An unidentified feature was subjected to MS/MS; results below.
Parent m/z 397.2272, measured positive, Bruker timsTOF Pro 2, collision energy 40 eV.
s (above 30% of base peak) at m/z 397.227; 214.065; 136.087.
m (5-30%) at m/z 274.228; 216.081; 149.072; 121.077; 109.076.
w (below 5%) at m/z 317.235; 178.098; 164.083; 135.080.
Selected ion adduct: [M+H]+. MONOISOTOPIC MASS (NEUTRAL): 396.2195. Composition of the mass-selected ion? C19H33N4O3S+. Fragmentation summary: 149.072 C8H9N2O+, 136.087 C7H10N3+, 121.077 C7H9N2+. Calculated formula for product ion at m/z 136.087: C7H10N3+. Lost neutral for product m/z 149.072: C11H24N2O2S. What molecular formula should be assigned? C19H32N4O3S. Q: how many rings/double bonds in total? 6. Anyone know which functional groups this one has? amide; sulfonamide; pyrazole. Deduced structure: Cn1ncc2c1CCN(S(C)(=O)=O)C2C(=O)NCC(C)(C)C1CCCCC1.
